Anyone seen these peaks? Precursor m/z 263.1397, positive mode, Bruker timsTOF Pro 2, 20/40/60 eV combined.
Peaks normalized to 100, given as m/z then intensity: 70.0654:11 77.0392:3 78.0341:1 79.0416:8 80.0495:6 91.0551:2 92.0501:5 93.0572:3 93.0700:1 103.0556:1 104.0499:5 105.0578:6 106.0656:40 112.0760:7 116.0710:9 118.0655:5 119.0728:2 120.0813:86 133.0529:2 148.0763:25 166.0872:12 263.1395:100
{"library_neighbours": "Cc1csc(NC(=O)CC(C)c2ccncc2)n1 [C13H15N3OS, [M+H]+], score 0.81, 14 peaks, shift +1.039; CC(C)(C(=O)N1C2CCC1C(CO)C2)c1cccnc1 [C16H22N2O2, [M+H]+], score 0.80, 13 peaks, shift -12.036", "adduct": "[M+H]+", "formula": "C14H18N2O3", "name": "1-[3-(pyridin-4-yl)butanoyl]pyrrolidine-2-carboxylic acid", "smiles": "CC(CC(=O)N1CCCC1C(=O)O)c1ccncc1"}
